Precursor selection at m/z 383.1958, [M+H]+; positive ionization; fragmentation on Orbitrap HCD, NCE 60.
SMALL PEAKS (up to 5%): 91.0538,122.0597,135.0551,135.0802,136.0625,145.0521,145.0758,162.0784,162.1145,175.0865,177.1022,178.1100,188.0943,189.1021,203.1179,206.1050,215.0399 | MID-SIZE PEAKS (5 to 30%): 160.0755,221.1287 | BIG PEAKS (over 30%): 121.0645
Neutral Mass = 382.1893
Formula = C22H26N2O4
Fragments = 221.1287 C12H17N2O2+, 160.0755 C10H10NO+, 121.0645 C8H9O+
Smiles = COc1ccc(CCC(=O)Nc2ccc(OC)c(N3CCCCC3=O)c2)cc1
